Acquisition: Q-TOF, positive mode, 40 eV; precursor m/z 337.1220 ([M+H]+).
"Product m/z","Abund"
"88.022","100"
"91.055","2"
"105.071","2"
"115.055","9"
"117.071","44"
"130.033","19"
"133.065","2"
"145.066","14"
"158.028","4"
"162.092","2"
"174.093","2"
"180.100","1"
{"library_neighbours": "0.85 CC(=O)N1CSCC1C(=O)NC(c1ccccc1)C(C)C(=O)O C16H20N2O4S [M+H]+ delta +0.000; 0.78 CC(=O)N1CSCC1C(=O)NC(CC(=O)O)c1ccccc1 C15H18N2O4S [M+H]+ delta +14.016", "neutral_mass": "336.1144", "formula": "C16H20N2O4S", "smiles": "N(CC(Cc1ccccc1)C(=O)O)C(=O)C1CSCN1C(C)=O"}
